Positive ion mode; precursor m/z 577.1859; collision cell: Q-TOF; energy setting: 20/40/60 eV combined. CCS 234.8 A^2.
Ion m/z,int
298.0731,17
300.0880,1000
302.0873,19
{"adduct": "[2M+Na]+", "formula": "C14H16ClN3O"}
